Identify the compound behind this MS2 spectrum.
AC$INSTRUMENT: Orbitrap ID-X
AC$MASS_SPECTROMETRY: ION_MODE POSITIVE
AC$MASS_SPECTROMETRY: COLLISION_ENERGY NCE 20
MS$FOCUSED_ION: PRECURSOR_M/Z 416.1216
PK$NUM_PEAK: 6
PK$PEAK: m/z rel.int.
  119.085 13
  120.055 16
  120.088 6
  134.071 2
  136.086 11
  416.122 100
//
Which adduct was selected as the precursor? [M+H]+
Exact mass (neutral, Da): 415.1144
Formula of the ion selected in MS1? C21H17F3N3O3+
Formula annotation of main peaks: 136.086 C7H10N3+; 120.055 C6H6N3+
Assign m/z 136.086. C7H10N3+
m/z 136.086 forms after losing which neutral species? C14H7F3O3
Identify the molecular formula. C21H16F3N3O3
Rings/DBs: 14
Predicted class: Organoheterocyclic compounds / Benzoxazepines
Substructures: lactam, benzene ring, pyrimidine, trifluoromethyl
Proposed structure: O=C1c2cc(-c3ccc(OC(F)(F)F)cc3)ccc2OCCN1Cc1ncccn1
Molecule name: Eleclazine
